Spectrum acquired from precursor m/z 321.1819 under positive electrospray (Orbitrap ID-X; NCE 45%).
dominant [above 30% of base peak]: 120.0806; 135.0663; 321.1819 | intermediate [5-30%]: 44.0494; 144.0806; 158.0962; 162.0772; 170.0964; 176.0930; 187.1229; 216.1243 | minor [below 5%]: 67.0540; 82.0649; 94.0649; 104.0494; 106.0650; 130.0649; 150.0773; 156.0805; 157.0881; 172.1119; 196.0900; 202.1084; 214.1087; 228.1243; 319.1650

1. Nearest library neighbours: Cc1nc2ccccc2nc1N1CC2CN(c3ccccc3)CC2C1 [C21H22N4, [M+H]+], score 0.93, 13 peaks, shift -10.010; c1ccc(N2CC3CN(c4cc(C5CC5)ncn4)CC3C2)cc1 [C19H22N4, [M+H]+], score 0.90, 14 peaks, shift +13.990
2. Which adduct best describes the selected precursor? [M+H]+
3. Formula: C18H20N6
4. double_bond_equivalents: 12
5. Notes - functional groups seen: aniline nitrogen, benzene ring, pyrrolidine, pyrazole, pyrimidine
6. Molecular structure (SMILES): Cn1ncc2c(N3CC4CN(c5ccccc5)CC4C3)ncnc21
